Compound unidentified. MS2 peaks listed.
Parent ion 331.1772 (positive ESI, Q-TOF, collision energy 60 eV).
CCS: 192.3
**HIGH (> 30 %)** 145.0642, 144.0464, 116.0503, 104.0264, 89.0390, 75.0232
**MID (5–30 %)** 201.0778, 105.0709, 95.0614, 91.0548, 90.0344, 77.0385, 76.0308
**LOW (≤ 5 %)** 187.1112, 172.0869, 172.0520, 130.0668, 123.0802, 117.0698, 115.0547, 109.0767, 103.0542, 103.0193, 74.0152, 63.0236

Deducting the [M+H]+ adduct from the precursor gives 331.1772 - 1.0073 = 330.1699 Da.
A 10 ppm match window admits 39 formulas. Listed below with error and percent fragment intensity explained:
C17H22N4O3 +2.2 ppm, 100%
C15H24F2N4S +2.9 ppm, 95%
C22H22N2O -10.0 ppm, 95%
No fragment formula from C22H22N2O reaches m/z 201.0778, yet C17H22N4O3 explains it as C10H9N4O+.
Looks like C17H22N4O3 is the answer: fragments fit, +2.2 ppm, RDBE 9.
Key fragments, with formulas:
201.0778 C10H9N4O+, loss of C7H14O2
144.0464 C9H6NO+, loss of C8H17N3O2
116.0503 C8H6N+, loss of C9H17N3O3
105.0709 C8H9+, loss of C9H14N4O3
90.0344 C6H4N+, loss of C11H19N3O3
89.0390 C7H5+, loss of C10H18N4O3
77.0385 C6H5+, loss of C11H18N4O3; phenyl
76.0308 C6H4+, loss of C11H19N4O3
75.0232 C6H3+, loss of C11H20N4O3
Structure: C1(COC)CN(C(=O)c2ccc(-n3ccnn3)cc2)CC(C)(C)O1 (C17H22N4O3).
